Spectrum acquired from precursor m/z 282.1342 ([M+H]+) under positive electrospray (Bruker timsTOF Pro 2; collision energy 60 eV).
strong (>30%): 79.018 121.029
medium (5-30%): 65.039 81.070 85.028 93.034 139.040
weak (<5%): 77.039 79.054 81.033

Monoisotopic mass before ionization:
281.1263
State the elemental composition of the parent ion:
C14H20NO5+
Which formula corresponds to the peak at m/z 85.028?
C4H5O2+
Molecular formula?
C14H19NO5
Canonical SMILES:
Cc1oc(CNC(=O)CCC2CCCO2)cc1C(=O)O
